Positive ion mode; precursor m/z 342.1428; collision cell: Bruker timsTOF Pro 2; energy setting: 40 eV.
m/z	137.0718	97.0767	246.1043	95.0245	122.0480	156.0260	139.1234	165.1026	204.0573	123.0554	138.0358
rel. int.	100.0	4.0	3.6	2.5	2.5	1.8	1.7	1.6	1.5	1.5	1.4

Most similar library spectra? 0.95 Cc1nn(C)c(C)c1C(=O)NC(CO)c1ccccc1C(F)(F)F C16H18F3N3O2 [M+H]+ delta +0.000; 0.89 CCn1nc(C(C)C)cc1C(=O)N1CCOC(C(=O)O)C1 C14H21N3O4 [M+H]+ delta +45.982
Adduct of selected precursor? [M+H]+
Neutral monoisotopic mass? 341.1351
Formula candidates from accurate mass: C18H22ClF2NO (-0.8 ppm), C16H18F3N3O2 (+1.2 ppm), C14H15N9O2 (+1.9 ppm), C10H20FN5O7 (+2.5 ppm); 58 CHNOPSFCl formulas within 10 ppm
Determine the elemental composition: C16H18F3N3O2
What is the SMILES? CCn1nc(C(C)C)cc1C(=O)Nc1ccc(F)cc1OC(F)F
